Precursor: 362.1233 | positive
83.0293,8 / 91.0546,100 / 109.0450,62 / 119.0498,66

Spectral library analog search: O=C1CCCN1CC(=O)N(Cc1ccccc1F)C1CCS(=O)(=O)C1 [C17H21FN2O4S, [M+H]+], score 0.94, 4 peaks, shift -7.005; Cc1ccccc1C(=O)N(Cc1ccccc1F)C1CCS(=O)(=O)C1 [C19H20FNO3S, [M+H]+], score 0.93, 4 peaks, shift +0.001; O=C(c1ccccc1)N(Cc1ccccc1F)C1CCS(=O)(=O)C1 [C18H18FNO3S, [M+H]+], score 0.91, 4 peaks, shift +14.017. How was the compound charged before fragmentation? [M+H]+. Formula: C19H20FNO3S. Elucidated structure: Cc1ccc(C(=O)N(Cc2ccccc2F)C2CCS(=O)(=O)C2)cc1. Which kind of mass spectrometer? Bruker timsTOF Pro 2. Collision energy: 60 eV. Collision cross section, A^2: 180.9.
